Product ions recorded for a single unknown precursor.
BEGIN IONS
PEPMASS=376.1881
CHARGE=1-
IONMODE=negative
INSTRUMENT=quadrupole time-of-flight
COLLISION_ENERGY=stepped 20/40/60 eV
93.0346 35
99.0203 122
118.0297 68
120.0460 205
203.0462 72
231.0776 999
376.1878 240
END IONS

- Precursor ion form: [M-H]-
- What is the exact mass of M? 377.1951
- Formula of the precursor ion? C19H26N3O5-
- Which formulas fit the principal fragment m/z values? 231.0776 C12H11N2O3-; 203.0462 C10H7N2O3-; 120.0460 C7H6NO-; 118.0297 C7H4NO-; 99.0203 C3H3N2O2-
- Give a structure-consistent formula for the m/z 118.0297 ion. C7H4NO-
- If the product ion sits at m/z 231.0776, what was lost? C7H15NO2
- What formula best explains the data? C19H27N3O5
- Rings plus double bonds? 8
- Functional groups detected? amide, urea, benzene ring, morpholine
- 2D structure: CCOCC1CN(C(=O)NCC(=O)NC2CCOc3ccccc32)CCO1
